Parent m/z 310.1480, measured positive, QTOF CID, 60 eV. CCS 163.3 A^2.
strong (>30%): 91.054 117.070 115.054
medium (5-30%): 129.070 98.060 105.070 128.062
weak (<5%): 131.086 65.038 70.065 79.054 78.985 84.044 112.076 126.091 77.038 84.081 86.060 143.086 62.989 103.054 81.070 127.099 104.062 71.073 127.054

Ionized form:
[M+H]+
Q: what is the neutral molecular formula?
C16H23NO3S
What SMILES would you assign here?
CC(C(=O)N1CCCC1CCc1ccccc1)S(C)(=O)=O
